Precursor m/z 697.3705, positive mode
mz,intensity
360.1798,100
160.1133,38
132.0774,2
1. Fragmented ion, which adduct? [2M+Na]+
2. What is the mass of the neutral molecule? 337.1903
3. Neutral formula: C19H23N5O
4. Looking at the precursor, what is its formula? C38H46N10NaO2+
5. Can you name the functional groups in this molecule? tertiary amine, aniline nitrogen, benzene ring, piperidine, pyrazole, pyrimidine
6. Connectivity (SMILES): CN(Cc1cc(=O)n2nccc2[nH]1)C1CCCN(c2ccccc2)C1
7. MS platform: Bruker timsTOF Pro 2
8. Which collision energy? 40 eV
9. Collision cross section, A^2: 272.6
